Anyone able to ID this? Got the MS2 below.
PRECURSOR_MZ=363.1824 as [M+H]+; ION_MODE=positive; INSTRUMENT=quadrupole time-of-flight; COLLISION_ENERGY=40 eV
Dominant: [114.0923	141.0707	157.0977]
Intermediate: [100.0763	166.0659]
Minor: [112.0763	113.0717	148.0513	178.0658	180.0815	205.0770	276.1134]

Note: [M+H]+ assumed; M = 363.1824 - 1.0073 = 362.1751 Da.
66 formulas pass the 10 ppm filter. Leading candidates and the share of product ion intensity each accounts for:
C18H23FN4O3 -0.8 ppm, 95%
C12H24FN8O2P +2.0 ppm, 96%
C21H22N4O2 +2.3 ppm, 100%
The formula C21H22N4O2 best accounts for the observed fragments, at +2.3 ppm and RDBE 13.
Product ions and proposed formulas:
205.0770 C14H9N2+, loss of C7H14N2O2
178.0658 C13H8N+, loss of C8H15N3O2
141.0707 C11H9+, loss of C10H14N4O2
114.0923 C6H12NO+, loss of C15H11N3O
100.0763 C5H10NO+, loss of C16H13N3O; methylene-morpholinium
Suggested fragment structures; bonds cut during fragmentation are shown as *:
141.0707 *Cc1cccc2ccccc12
114.0923 *CCN1CCOCC1
100.0763 *CN1CCOCC1
Answer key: 5-{[2-(morpholin-4-yl)ethyl]amino}-2-[(naphthalen-1-yl)methyl]-1,3-oxazole-4-carbonitrile (C21H22N4O2); SMILES N#Cc1nc(Cc2cccc3ccccc23)oc1NCCN1CCOCC1
